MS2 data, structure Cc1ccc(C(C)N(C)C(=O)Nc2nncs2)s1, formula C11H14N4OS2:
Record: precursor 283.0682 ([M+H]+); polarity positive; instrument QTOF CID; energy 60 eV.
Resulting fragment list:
Product m/z | abundance
----- | -----
79.0543 | 86
81.0699 | 92
85.0107 | 99
91.0551 | 384
97.0111 | 999
102.0121 | 334
110.0186 | 194
125.0426 | 699
Ion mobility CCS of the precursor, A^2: 162.3
